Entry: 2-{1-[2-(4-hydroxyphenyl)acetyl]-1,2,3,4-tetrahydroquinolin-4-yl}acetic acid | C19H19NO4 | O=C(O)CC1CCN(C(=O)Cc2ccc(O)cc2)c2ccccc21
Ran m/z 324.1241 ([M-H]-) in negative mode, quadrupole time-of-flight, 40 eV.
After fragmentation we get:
(105.0348 12) "C7H5O-"
(107.0503 2) "C7H7O-"
(128.0502 15) "C9H6N-"
(132.0210 4) "C8H4O2-"
(133.0299 25) "C8H5O2-"
(142.0660 22) "C10H8N-"
(144.0817 35) "C10H10N-"
(146.0975 62) "C10H12N-"
(149.0612 2) "C9H9O2-"
(190.0879 100) "C11H12NO2-"
CCS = 169.7
